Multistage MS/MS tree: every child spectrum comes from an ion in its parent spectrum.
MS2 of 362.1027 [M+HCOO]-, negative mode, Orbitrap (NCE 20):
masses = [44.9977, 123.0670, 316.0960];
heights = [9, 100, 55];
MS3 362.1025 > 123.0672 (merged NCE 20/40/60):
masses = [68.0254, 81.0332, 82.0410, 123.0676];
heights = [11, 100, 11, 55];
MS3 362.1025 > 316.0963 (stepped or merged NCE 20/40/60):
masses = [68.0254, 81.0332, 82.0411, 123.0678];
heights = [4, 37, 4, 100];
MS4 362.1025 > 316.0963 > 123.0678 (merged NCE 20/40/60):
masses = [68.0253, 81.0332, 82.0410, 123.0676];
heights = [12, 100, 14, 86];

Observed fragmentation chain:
C16H17ClN5O3- -(C11H10ClNO3)-> C5H7N4-
C16H17ClN5O3- -(CH2O2)-> C15H15ClN5O- -(C10H8ClNO)-> C5H7N4-
formula	C15H16ClN5O
smiles	O=C(NC1CCc2c(Cl)cccc21)N1CCn2cnnc2C1
